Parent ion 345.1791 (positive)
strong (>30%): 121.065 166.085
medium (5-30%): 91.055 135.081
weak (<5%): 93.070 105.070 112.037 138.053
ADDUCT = [M+H]+
FORMULA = C17H23F3N2O2
SMILES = C1CC(NC(=O)CCc2ccccc2OC)CN(C)C1C(F)(F)F
NAME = 3-(2-methoxyphenyl)-N-[1-methyl-6-(trifluoromethyl)piperidin-3-yl]propanamide
INSTRUMENT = Bruker timsTOF Pro 2
COLLISION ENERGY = 40 eV
CCS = 170.3
